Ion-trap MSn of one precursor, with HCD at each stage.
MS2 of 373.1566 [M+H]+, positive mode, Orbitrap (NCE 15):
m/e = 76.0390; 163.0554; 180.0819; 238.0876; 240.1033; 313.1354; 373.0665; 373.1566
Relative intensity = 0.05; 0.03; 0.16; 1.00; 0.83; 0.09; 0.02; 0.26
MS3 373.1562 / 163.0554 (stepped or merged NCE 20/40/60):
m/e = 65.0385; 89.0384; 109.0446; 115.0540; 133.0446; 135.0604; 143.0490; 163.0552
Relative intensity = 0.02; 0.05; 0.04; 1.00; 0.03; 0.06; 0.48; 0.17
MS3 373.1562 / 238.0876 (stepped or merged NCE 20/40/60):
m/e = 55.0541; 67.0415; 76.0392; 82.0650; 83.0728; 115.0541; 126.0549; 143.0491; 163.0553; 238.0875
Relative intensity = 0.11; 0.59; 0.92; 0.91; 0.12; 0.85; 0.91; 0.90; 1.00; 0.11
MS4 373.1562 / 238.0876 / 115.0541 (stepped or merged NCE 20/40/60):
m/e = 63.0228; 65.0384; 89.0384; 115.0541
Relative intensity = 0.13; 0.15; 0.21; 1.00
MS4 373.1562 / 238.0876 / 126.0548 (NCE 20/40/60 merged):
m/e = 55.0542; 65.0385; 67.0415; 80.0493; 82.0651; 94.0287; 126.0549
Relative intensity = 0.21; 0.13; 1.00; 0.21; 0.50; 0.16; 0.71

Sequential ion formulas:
C20H22FN2O4+, minus C10H14N2O3 gives C10H8FO+
C20H22FN2O4+, minus C8H9NO gives C12H13FNO3+, minus C3H6FNO3 gives C9H7+
C20H22FN2O4+, minus C8H9NO gives C12H13FNO3+, minus C6H5FO gives C6H8NO2+
FORMULA: C20H21FN2O4
SMILES: COC(=O)C1CC(Oc2ccccc2F)CN1C(=O)Nc1cccc(C)c1
